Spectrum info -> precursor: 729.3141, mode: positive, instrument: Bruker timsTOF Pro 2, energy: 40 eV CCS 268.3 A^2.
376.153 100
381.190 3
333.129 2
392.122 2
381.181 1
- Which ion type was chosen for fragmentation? [2M+Na]+
- What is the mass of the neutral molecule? 353.1627
- Which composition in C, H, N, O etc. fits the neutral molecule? C21H23NO4
